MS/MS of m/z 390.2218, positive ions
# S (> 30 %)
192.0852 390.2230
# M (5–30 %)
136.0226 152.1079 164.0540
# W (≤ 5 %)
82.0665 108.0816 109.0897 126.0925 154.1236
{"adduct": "[M+H]+", "formula": "C21H31N3O2S", "fragments": "192.0852 C11H14NS+; 164.0540 C9H10NS+; 152.1079 C9H14NO+", "groups": "amide, tertiary amine, thioether, benzene ring, piperidine", "smiles": "O=C(NC1CCN(C2CCOC2)CC1)C(c1ccccc1)N1CCSCC1", "instrument": "Bruker timsTOF Pro 2", "collision_energy": "20/40/60 eV combined", "ccs": "196.8"}
